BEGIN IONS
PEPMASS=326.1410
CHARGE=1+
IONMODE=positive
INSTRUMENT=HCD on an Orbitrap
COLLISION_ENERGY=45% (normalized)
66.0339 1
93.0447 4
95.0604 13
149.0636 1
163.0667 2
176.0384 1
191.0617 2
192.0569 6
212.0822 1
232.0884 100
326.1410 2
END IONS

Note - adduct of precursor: [M+H]+
Suggest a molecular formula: C17H16FN5O
What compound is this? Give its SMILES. Cc1cc(C(=O)Nc2ccc(-n3nc(C)cc3C)c(F)c2)ncn1
